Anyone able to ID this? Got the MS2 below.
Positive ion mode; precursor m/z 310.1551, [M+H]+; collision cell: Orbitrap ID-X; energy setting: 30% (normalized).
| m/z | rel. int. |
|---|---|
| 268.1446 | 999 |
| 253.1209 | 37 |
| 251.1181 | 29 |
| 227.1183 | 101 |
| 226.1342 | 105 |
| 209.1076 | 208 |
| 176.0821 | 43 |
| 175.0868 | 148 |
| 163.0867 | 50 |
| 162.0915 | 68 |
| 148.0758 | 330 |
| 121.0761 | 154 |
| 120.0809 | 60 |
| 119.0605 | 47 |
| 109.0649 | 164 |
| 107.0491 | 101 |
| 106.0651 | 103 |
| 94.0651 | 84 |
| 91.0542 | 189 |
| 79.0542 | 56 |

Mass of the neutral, [M+H]+ basis: 310.1551 - 1.0073 = 309.1478 Da
5 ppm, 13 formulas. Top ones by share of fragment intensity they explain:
C9H21FN7O2P 0.0 ppm, 86%
C18H19N3O2 +0.3 ppm, 100%
C8H17F2N9O2 +1.6 ppm, 88%
C13H20ClN7 +3.1 ppm, 65%
C13H19F4N3O +4.5 ppm, 67%
Fragment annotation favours C18H19N3O2, with a +0.3 ppm error and RDBE of 11.
Peak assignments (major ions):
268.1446 C16H18N3O+, loss of ketene (C2H2O)
226.1342 C14H16N3+, loss of C4H4O2
209.1076 C14H13N2+, loss of C4H7NO2
162.0915 C10H12NO+, loss of C8H8N2O
148.0758 C9H10NO+, loss of C9H10N2O
121.0761 C7H9N2+, loss of C11H11NO2
91.0542 C7H7+, loss of C11H13N3O2
Hit: Diacetazotol, C18H19N3O2, CC(=O)N(C(C)=O)c1ccc(N=Nc2ccccc2C)cc1C
What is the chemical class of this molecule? Organoheterocyclic compounds / Azobenzenes
